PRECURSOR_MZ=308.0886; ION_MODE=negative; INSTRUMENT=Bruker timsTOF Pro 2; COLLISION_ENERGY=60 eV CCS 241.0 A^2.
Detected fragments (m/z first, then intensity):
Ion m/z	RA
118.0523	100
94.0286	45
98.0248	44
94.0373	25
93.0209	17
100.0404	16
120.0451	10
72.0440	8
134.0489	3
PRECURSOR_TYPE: [M-H]-. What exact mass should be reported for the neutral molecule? 309.0961. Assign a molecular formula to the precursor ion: C13H14N3O6-. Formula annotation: C13H15N3O6. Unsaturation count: 8. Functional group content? carboxylic acid; amide; alcohol; furan. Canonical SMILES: n1c(-c2ccco2)noc1CCC(=O)NCC(C)(O)C(=O)O.
